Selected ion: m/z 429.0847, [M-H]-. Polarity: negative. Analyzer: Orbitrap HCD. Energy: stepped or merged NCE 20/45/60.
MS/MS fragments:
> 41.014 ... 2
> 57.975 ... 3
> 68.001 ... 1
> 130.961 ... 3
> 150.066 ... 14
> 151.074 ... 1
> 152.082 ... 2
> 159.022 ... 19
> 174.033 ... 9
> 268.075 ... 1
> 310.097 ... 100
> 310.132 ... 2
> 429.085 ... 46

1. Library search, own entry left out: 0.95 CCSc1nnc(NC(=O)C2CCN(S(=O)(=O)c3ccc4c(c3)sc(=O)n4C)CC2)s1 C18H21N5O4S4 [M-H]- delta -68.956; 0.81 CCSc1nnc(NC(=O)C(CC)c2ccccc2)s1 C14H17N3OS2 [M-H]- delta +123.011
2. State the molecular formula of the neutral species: C15H22N6O3S3
3. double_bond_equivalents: 8
4. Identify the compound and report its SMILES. CCSc1nnc(NC(=O)C2CCN(S(=O)(=O)c3cn(CC)cn3)CC2)s1
5. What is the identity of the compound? 1-[(1-ETHYL-1H-IMIDAZOL-4-YL)SULFONYL]-N-[5-(ETHYLSULFANYL)-1,3,4-THIADIAZOL-2-YL]PIPERIDINE-4-CARBOXAMIDE
